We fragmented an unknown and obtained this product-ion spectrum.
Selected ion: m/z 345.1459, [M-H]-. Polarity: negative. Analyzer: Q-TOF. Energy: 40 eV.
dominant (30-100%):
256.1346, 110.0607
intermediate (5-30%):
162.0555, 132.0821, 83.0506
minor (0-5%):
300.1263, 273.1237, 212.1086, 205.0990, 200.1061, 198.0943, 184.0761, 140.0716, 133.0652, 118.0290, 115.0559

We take [M-H]-, so the intact neutral weighs 345.1459 + 1.0073 = 346.1532 Da.
Formula: C18H22N2O5, +0.9 ppm, RDBE 9 (one of 68 candidates at 10 ppm).
Interpreting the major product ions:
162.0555 C9H8NO2-, loss of C9H13NO3
140.0716 C7H10NO2-, loss of C11H11NO3
132.0821 C9H10N-, loss of C9H11NO5
110.0607 C6H8NO-, loss of C12H13NO4
83.0506 C5H7O-, loss of C13H14N2O4
Structural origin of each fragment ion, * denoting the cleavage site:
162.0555 *N(*)C(=O)c1ccccc1OCC
This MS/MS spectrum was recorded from OC(=O)C1(C(=O)N2CCN(C(=O)c3ccccc3OCC)CC2)CC1, which has the formula C18H22N2O5.
